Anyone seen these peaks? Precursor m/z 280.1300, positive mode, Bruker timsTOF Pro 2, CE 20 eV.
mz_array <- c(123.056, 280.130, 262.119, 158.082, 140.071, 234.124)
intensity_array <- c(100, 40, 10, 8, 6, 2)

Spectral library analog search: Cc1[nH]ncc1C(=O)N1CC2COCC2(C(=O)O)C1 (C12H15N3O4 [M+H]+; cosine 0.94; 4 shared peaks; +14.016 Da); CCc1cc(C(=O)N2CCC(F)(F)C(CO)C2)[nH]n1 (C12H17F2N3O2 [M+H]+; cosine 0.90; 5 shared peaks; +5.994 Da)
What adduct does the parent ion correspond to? [M+H]+
Top-ranked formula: C13H17N3O4
Detected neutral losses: H2O (water) to 262.119
SMILES: Cc1n[nH]c(C(=O)N2CC3COCC3(C(=O)O)C2)c1C
